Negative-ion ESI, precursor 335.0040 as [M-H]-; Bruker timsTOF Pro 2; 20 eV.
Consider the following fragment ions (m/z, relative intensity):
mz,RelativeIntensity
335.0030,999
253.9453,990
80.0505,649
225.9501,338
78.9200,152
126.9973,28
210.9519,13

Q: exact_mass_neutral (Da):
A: 336.0110
Q: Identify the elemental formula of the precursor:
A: C14H12BrN2O3-
Q: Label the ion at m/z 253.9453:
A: C9H5BrNO3-
Q: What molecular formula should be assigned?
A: C14H13BrN2O3
Q: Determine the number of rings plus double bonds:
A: 9
Q: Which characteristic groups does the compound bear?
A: amide; nitrile; benzene ring; aryl bromide
Q: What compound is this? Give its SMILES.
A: N#CC1(C(=O)NCc2cc(Br)c3c(c2)OCO3)CCC1
